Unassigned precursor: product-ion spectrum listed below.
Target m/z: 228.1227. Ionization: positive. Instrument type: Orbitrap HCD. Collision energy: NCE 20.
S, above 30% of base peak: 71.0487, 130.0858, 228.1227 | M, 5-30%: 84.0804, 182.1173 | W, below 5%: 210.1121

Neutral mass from [M+H]+: 228.1227 - 1.0073 = 227.1154 Da.
Exam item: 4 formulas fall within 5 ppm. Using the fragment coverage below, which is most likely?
C9H19F2NOS -0.5 ppm, 38%
C11H17NO4 -1.5 ppm, 100%
C12H18FNS +4.5 ppm, 6%
Second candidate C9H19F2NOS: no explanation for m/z 130.0858. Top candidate C11H17NO4: C6H12NO2+.
Taking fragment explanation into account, C11H17NO4 ranks highest (-1.5 ppm; RDBE 4).
Taking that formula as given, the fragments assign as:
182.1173 C10H16NO2+, loss of formic acid (or H2O + CO) (CH2O2)
130.0858 C6H12NO2+, loss of C5H6O2
84.0804 C5H10N+, loss of C6H8O4; tetrahydropyridinium (piperidine type)
71.0487 C4H7O+, loss of C7H11NO3
Everything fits O=C(O)C1CCCCN1C(=O)C1CCCO1, a C11H17NO4 molecule.
